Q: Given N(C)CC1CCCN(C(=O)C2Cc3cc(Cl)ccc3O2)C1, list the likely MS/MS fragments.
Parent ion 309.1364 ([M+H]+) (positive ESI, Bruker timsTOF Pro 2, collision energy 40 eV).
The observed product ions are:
ABUNDANT, over 30% | 153.0109 [C8H6ClO+] 125.0160 [C7H6Cl+]
LESS ABUNDANT, 5 to 30% | 278.0945 [C15H17ClNO2+] 208.0533 [C11H11ClNO+] 165.0108 [C9H6ClO+] 98.0970 [C6H12N+]
LOW ABUNDANCE, up to 5% | 309.1373 [C16H22ClN2O2+] 248.0839 [C14H15ClNO+] 198.0691 [C10H13ClNO+] 181.0063 [C9H6ClO2+] 155.0266 [C8H8ClO+] 96.0814 [C6H10N+]
